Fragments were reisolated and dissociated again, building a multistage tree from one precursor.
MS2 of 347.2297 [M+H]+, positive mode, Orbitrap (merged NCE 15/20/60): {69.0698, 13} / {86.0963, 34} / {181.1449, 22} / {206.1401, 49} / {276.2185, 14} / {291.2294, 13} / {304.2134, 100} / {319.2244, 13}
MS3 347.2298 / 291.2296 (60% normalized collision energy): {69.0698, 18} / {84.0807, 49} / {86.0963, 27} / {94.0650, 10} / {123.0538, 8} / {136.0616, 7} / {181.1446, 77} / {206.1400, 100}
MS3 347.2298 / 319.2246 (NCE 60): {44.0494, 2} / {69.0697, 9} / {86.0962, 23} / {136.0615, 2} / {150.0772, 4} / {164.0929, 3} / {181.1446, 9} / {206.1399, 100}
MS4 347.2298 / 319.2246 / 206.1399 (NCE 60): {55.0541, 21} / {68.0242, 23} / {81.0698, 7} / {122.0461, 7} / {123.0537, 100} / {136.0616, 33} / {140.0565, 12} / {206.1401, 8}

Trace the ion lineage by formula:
C16H27N8O+, minus CN2O gives C15H27N6+
C16H27N8O+, minus N2 gives C16H27N6O+
Formula	C16H26N8O
Smiles	CCC(C)C(C(=O)Nc1n[nH]c(CCC2CCCC2)n1)n1cnnn1
